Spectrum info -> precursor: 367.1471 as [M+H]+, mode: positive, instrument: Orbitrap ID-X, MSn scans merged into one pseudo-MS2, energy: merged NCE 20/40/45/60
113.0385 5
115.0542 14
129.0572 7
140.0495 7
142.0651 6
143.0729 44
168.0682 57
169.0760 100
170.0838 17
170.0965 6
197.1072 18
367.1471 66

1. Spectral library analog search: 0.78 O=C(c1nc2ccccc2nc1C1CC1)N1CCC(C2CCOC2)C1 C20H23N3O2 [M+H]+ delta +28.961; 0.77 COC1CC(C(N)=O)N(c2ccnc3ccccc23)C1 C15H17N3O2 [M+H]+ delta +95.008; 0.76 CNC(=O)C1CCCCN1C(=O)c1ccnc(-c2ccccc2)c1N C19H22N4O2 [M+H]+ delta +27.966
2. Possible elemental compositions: C21H22N2O2S (-1.0 ppm), C16H25F2O5P (-2.6 ppm), C15H27ClN2O4S (+5.0 ppm); 46 CHNOPSFCl formulas within 5 ppm
3. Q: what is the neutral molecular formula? C21H22N2O2S
4. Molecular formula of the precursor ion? C21H23N2O2S+
5. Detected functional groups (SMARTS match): sulfone; benzene ring; pyridine; pyrrolidine
6. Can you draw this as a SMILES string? Cc1ccc(S(=O)(=O)c2cnc3ccccc3c2N2CCCC2)cc1C
